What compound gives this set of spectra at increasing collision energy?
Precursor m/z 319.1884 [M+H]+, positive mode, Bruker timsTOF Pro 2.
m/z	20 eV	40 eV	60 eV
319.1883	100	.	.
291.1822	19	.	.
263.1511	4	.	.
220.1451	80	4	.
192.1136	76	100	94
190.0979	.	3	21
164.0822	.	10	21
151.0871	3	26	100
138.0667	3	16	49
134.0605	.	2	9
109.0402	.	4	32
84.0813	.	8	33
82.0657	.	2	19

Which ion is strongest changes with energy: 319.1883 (C15H23N6O2+) at the low end, 151.0871 (C8H11N2O+) at the high end.
fragments	220.1451 C12H18N3O+; 192.1136 C10H14N3O+; 190.0979 C10H12N3O+; 164.0822 C8H10N3O+; 151.0871 C8H11N2O+; 138.0667 C6H8N3O+; 109.0402 C5H5N2O+; 84.0813 C5H10N+
formula	C15H22N6O2
smiles	C1C(n2cc(CO)nn2)CCCN1c1cc(OCC)nc(C)n1
